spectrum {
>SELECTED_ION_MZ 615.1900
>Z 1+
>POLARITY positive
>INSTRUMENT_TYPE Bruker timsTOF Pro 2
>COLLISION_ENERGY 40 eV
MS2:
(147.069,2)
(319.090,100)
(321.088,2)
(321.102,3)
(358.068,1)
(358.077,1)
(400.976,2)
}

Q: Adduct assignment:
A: [2M+Na]+
Q: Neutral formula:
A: C14H17FN2O2S
